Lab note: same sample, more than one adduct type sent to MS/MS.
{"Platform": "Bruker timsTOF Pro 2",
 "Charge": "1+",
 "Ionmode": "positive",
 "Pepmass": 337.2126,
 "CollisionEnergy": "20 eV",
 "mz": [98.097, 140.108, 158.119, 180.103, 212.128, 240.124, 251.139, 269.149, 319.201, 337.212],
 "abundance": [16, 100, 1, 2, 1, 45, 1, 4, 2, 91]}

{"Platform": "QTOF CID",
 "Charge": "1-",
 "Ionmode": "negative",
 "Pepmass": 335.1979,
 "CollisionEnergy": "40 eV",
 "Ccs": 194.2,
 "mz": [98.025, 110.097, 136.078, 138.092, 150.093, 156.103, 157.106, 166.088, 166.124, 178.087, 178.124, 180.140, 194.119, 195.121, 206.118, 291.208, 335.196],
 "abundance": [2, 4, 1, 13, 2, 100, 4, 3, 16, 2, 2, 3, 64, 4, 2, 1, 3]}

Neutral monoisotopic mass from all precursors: 336.2053 from 337.2126 as [M+H]+, 336.2052 from 335.1979 as [M-H]-.
Q: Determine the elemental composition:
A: C18H28N2O4
Q: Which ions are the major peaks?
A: from the [M-H]- precursor, 194.119 C11H16NO2-, 166.124 C10H16NO-, 156.103 C8H14NO2-, 138.092 C8H12NO-, 110.097 C7H12N-
Q: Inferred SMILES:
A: C1CCN(C(=O)C2CC(=O)N(C3CCCC3)C2)C(CCC(=O)O)C1
